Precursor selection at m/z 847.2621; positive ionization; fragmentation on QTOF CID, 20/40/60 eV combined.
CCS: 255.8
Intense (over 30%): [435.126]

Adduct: [2M+Na]+
Give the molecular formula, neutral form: C18H19F3N4O4
